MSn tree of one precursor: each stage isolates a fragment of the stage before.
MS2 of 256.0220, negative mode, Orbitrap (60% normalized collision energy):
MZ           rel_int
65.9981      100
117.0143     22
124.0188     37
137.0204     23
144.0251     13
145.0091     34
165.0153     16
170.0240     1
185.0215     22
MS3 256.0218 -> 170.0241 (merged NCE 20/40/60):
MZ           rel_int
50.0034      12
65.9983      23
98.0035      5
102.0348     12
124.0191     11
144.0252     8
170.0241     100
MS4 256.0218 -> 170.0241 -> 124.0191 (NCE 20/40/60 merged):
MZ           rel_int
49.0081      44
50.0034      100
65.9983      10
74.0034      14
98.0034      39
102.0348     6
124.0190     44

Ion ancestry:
C11H5F3NO3- -(CHF3O)-> C10H4NO2- -(CH2O2)-> C9H2N-
So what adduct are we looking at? [M-H]-
Assigned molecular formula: C11H6F3NO3
Structure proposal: c1(C(=O)O)cnoc1-c1ccccc1C(F)(F)F
